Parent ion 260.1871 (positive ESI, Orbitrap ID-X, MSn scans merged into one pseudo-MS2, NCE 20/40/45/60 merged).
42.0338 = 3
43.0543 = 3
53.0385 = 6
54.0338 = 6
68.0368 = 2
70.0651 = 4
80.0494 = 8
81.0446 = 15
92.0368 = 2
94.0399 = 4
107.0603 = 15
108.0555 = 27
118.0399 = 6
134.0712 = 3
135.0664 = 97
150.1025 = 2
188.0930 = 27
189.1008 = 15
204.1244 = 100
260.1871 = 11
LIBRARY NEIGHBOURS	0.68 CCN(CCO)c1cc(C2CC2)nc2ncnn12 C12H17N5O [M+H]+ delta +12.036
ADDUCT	[M+H]+
CANDIDATE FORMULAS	C14H21N5 (+0.5 ppm), C11H22FN5O (-3.9 ppm)
FORMULA	C14H21N5
SMILES	CC(C)c1nccc(Nc2cnn(C(C)(C)C)c2)n1
